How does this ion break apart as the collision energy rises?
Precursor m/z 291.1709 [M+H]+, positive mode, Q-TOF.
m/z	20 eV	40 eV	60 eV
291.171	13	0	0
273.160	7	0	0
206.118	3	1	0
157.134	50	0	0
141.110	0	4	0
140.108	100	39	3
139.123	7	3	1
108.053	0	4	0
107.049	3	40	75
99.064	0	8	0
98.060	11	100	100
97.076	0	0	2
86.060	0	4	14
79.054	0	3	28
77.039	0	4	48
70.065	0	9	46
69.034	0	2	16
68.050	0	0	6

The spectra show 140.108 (C8H14NO+) as the strongest signal at low energy, with 98.060 (C5H8NO+) taking its place at high energy.
fragments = 157.134 C8H17N2O+, 140.108 C8H14NO+, 107.049 C7H7O+, 98.060 C5H8NO+, 86.060 C4H8NO+, 79.054 C6H7+, 77.039 C6H5+, 70.065 C4H8N+
formula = C16H22N2O3
smiles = CC(CCN1CCCC1=O)NC(=O)Cc1ccccc1O
